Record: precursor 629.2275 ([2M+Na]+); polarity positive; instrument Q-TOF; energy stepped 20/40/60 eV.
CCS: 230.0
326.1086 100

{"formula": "C13H16F3N3O2", "precursor_ion": "C26H32F6N6NaO4+"}
